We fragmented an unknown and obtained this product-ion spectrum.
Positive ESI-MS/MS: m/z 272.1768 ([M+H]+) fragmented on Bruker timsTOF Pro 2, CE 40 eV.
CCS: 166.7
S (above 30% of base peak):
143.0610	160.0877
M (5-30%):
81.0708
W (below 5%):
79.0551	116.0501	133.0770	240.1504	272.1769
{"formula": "C16H21N3O", "smiles": "COC1CCC(Nc2ncnc3ccc(C)cc23)CC1", "name": "N-(4-methoxycyclohexyl)-6-methylquinazolin-4-amine"}
